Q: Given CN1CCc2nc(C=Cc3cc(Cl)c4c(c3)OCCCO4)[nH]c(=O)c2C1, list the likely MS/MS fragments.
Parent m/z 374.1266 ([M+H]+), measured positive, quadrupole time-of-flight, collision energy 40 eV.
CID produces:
peak | mass | Abundance %
1 | 96.045 | 9
2 | 236.048 | 5
3 | 295.109 | 4
4 | 331.085 | 100
CCS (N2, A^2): 204.6
